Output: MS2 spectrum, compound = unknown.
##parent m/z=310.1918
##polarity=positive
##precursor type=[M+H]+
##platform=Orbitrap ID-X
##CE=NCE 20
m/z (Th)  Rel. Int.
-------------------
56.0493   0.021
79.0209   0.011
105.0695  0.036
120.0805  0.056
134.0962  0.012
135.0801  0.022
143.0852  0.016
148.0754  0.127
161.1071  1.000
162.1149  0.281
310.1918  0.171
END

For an [M+H]+ ion, the uncharged species has mass 310.1918 - 1.0073 = 309.1845 Da.
Entry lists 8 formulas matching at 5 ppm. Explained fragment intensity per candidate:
C11H25ClFN7 +0.4 ppm, 29%
C19H23N3O +1.3 ppm, 99%
C16H24FN3O2 -2.4 ppm, 99%
C9H21F2N9O +2.6 ppm, 83%
C9H24FN9S -4.6 ppm, 83%
Tie-break: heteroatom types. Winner C19H23N3O (+1.3 ppm, RDBE 10); runner-up C16H24FN3O2 needs more element kinds.
Interpreting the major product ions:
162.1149 C10H14N2+, loss of C9H10NO
161.1071 C10H13N2+, loss of C9H11NO
148.0754 C9H10NO+, loss of C10H14N2
120.0805 C8H10N+, loss of C11H14N2O
105.0695 C8H9+, loss of C11H15N3O
Candidate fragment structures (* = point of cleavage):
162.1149 *N1CCN(c2ccccc2)CC1
161.1071 *N1CCN(c2ccccc2)CC1
148.0754 *N=C(C)c1ccc(OC)cc1
Identified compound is N-(1-(4-METHOXYPHENYL)ETHYLIDENE)-4-PHENYL-1-PIPERAZINAMINE; C19H23N3O; COc1ccc(C(C)=NN2CCN(c3ccccc3)CC2)cc1
